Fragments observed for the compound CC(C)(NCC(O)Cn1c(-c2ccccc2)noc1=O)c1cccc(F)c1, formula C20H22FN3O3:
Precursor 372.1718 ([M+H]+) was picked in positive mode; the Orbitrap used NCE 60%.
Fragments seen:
intense | 109.044 137.076
moderate | 44.049 56.049 95.049 118.065 131.060
faint | 94.065
